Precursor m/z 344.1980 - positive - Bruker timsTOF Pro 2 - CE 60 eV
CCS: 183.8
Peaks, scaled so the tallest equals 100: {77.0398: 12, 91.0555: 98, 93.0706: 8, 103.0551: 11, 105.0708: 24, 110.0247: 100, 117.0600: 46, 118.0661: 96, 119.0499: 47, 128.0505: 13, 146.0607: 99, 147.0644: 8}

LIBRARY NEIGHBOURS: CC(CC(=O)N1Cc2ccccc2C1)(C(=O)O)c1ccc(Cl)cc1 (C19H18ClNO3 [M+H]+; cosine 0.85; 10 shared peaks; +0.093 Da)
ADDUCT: [M+H]+
CANDIDATE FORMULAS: C12H31ClN5O2P (+1.0 ppm), C19H25N3O3 (+3.3 ppm), C17H27F2N3S (+3.9 ppm), C15H31ClFNO4 (-5.4 ppm); 39 CHNOPSFCl formulas within 10 ppm
FORMULA: C19H25N3O3
FRAGMENTS: 146.0607 C9H8NO+, 110.0247 C5H4NO2+, 91.0555 C7H7+
DIAGNOSTIC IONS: 91.0555 = benzyl/tropylium, 77.0398 = phenyl
SMILES: Cc1cc(C(=O)NCc2ccccc2CN2CC(C)OC(C)C2)no1
